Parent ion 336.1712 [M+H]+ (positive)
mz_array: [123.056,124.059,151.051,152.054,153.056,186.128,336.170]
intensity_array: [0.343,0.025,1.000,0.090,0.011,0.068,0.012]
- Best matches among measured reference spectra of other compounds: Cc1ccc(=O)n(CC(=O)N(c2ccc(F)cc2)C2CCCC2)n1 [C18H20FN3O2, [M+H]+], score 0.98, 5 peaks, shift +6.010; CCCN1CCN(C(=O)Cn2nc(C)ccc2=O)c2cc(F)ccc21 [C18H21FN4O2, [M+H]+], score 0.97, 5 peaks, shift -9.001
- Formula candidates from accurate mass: C12H23ClFN7O (+0.8 ppm), C20H21N3O2 (+1.6 ppm), C15H19F2N7 (-9.2 ppm); 36 CHNOPSFCl formulas within 10 ppm
- What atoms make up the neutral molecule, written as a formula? C20H21N3O2
- Major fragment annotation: 186.128 C13H16N+, 151.051 C7H7N2O2+, 123.056 C6H7N2O+
- Give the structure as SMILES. c1ccc2ccccc2c1N(CCC)C(=O)Cn1nc(C)ccc1=O
- MS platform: Bruker timsTOF Pro 2
- Collision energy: 20 eV
- CCS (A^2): 177.2
